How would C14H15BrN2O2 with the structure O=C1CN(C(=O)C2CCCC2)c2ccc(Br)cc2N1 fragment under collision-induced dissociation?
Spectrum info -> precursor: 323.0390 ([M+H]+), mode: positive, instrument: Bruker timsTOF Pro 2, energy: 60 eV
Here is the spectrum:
69.071 100
119.060 79
171.976 76
185.981 40
147.053 39
198.986 26
148.064 23
106.052 4
Ion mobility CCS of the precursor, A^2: 166.3
